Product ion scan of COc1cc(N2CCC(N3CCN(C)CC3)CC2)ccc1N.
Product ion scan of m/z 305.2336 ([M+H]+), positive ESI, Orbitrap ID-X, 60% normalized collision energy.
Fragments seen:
190.110[100] "C11H14N2O+"
150.079[71] "C8H10N2O+"
55.054[49] "C4H7+"
151.086[36] "C8H11N2O+"
205.133[31] "C12H17N2O+"
135.055[30] "C7H7N2O+"
136.076[29] "C8H10NO+"
161.107[24] "C10H13N2+"
174.115[23] "C11H14N2+"
149.071[15] "C8H9N2O+"
136.063[13] "C7H8N2O+"
175.087[12] "C10H11N2O+"
173.108[12] "C11H13N2+"
123.068[8] "C7H9NO+"
189.101[8]
120.068[5] "C7H8N2+"
163.087[5] "C9H11N2O+"
